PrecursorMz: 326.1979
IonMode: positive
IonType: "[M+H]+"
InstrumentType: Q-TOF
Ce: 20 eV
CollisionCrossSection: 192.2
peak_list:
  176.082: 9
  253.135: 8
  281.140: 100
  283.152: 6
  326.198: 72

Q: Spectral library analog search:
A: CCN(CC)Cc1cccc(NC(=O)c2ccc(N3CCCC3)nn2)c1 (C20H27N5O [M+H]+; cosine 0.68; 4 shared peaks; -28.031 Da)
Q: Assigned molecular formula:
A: C18H23N5O
Q: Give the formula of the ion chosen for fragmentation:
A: C18H24N5O+
Q: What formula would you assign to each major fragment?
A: 281.140 C16H17N4O+, 176.082 C9H10N3O+
Q: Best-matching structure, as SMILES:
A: CN(C)Cc1cccc(NC(=O)c2ccc(N3CCCC3)nn2)c1
